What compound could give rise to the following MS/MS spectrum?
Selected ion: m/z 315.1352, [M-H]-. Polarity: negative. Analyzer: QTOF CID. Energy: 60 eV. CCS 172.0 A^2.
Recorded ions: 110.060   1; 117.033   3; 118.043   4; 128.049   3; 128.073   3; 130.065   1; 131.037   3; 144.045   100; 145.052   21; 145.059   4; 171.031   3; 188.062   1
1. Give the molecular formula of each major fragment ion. 144.045 C9H6NO-
2. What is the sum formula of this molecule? C17H20N2O4
3. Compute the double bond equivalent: 9
4. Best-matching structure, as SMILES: COc1ccc2[nH]cc(CC(=O)NC3CC(CC(=O)O)C3)c2c1
